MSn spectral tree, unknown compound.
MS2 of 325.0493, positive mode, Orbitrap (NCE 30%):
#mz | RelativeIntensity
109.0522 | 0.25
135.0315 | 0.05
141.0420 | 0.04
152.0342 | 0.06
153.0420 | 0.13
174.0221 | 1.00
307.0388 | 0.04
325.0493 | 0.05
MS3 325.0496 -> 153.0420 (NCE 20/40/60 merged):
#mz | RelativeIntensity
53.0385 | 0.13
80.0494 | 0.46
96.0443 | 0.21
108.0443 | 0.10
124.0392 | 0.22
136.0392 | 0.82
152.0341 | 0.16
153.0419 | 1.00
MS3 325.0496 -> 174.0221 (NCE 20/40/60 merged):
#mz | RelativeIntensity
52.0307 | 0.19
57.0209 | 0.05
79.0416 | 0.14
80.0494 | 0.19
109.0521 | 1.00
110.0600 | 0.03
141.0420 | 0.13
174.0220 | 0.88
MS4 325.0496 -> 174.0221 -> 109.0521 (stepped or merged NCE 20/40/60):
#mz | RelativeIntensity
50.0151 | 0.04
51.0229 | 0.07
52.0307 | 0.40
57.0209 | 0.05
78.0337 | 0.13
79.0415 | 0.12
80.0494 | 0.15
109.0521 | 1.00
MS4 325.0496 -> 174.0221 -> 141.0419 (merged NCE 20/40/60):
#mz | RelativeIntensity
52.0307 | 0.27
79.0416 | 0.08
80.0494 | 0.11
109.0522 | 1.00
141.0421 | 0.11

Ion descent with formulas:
C13H13N2O6S+ -(C6H6NO3S)-> C7H7NO3+
C13H13N2O6S+ -(C7H5NO3)-> C6H8NO3S+ -(HO2S)-> C6H7NO+
C13H13N2O6S+ -(C7H5NO3)-> C6H8NO3S+ -(HS)-> C6H7NO3+
{"adduct": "[M+H]+", "formula": "C13H12N2O6S", "smiles": "COc1cncc(S(=O)(=O)Nc2ccc(C(=O)O)cc2O)c1"}
